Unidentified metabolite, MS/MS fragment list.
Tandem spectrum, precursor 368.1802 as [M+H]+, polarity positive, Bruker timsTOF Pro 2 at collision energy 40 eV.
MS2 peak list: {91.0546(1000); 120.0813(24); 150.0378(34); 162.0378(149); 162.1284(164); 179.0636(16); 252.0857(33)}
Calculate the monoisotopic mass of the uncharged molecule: 367.1718. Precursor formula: C21H26N3OS+. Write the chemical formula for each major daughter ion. 162.1284 C11H16N+; 162.0378 C9H8NS+; 150.0378 C8H8NS+; 91.0546 C7H7+. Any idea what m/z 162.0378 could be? C9H8NS+. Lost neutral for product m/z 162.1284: C10H10N2OS. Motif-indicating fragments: 91.0546 = benzyl/tropylium. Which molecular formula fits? C21H25N3OS. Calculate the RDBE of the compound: 11. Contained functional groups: amide, tertiary amine, benzene ring, thiazole. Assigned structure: CC(C)N(CC(=O)NCCc1nc2ccccc2s1)Cc1ccccc1.
